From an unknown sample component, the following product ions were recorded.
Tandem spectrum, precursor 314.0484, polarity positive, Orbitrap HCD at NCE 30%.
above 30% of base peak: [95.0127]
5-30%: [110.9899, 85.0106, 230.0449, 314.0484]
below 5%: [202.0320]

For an [M+H]+ ion, the uncharged species has mass 314.0484 - 1.0073 = 313.0411 Da.
5 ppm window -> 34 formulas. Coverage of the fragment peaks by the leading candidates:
C16H11NO4S +0.8 ppm, 100%
C10H17Cl2N3O2S -2.3 ppm, 100%
C8H15N3O6S2 +2.9 ppm, 100%
C13H12FNO5S -2.9 ppm, 100%
C11H12ClN5O2S +3.5 ppm, 100%
Fragment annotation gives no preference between C16H11NO4S and C8H15N3O6S2; C16H11NO4S is the formula (+0.8 ppm, RDBE 12).
Diagnostic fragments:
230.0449 C12H8NO4+, loss of C4H4S
110.9899 C5H3OS+, loss of C11H9NO3
95.0127 C5H3O2+, loss of C11H9NO2S
85.0106 C4H5S+, loss of C12H7NO4
Pretty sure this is 3-[(2-thienylcarbonyl)amino]phenyl 2-furoate, C16H11NO4S, SMILES O=C(Oc1cccc(NC(=O)c2cccs2)c1)c1ccco1.
